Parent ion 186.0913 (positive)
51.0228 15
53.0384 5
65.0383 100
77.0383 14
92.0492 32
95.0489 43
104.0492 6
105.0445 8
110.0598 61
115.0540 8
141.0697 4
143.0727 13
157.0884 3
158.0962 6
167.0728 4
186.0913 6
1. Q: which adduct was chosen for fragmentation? [M+H]+
2. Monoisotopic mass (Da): 185.0841
3. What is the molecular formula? C12H11NO
4. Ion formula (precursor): C12H12NO+
5. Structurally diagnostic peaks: 77.0383 = phenyl
6. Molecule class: Hydropyridines
7. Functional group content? benzene ring, pyridine
8. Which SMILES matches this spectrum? c1c(C)ccc(=O)n1-c1ccccc1
9. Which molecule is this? Pirfenidone
10. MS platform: Orbitrap ID-X
11. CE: NCE 60%
